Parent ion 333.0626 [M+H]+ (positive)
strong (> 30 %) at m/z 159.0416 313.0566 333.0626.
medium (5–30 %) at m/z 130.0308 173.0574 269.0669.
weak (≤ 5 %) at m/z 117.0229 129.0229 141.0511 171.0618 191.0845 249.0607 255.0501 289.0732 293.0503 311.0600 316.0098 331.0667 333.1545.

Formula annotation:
C12H11F3N4O2S
What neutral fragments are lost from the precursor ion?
FH (hydrogen fluoride) to 313.0566; CO2 (carbon dioxide) to 289.0732
Equivalents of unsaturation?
8
Functional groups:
methoxy, carbamate, thioether, benzene ring, trifluoromethyl
Give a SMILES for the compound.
COC(=O)Nc1nc(SCc2cccc(C(F)(F)F)c2)n[nH]1
Instrument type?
Orbitrap ID-X
Which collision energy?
20% (normalized)
